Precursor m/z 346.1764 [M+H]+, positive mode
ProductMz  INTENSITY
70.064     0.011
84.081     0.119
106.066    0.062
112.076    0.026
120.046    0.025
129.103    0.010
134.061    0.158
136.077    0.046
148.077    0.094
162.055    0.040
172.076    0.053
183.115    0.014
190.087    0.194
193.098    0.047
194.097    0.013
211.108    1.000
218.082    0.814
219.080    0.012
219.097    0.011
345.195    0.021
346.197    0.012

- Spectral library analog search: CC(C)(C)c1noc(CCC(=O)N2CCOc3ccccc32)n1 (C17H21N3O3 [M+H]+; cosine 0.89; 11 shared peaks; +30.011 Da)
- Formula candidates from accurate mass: C18H29ClFNS (-0.6 ppm), C18H23N3O4 (+0.8 ppm), C19H19N7 (-3.1 ppm), C17H26F2NO2P (+6.4 ppm), C13H21F2N7O2 (-9.7 ppm); 48 CHNOPSFCl formulas within 10 ppm
- Neutral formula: C18H23N3O4
- Functional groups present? amide, lactam, benzene ring
- Title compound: 4-(3,4-dihydro-2H-1,4-benzoxazin-4-yl)-4-oxo-N-(2-oxoazepan-3-yl)butanamide
- In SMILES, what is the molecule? c12ccccc1N(C(=O)CCC(=O)NC1CCCCNC1=O)CCO2
- MS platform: Bruker timsTOF Pro 2
- Energy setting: stepped 20/40/60 eV
- Collision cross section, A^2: 257.8
